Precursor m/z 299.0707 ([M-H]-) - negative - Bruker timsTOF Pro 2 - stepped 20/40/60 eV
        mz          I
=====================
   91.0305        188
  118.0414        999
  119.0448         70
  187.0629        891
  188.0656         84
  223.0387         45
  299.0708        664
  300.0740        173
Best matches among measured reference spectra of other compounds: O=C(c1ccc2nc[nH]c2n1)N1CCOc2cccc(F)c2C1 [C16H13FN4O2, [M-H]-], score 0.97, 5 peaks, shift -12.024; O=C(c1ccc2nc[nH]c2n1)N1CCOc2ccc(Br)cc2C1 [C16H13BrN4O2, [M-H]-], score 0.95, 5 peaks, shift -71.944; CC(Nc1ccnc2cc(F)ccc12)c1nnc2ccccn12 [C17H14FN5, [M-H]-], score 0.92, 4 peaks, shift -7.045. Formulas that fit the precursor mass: C12H16N2O5S (-0.1 ppm), C15H13ClN4O (+0.6 ppm), C16H16N2S2 (+8.3 ppm); 57 CHNOPSFCl formulas within 10 ppm. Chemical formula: C15H13ClN4O. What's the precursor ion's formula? C15H12ClN4O-. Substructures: amide; nitrile; benzene ring; pyridine; aryl chloride. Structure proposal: N#Cc1ccc(NCCNC(=O)c2ccccc2Cl)nc1.
